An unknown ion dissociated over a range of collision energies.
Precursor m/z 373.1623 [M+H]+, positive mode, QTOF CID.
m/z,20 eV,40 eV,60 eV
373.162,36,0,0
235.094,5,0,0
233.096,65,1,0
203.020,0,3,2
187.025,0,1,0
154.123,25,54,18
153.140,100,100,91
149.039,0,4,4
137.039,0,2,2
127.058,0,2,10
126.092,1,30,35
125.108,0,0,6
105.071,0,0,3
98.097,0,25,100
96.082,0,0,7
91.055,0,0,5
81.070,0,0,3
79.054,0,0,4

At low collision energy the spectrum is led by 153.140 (C9H17N2+); at high energy, 98.097 (C6H12N+) takes over.
fragments	154.123 C9H16NO+; 153.140 C9H17N2+; 126.092 C7H12NO+; 98.097 C6H12N+
formula	C17H28N2O3S2
smiles	CC(C)(C)c1ccc(S(=O)(=O)NCCCN2CCCCCC2=O)s1
